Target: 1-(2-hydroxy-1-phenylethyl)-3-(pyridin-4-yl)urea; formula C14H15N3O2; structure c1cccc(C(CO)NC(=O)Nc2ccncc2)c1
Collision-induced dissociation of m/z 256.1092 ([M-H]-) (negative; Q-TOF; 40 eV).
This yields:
mz: 93.046,104.049,134.059
rel. int.: 100.0,8.9,9.6
ann: C5H5N2-,C7H6N-,C8H8NO-
CCS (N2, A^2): 171.9
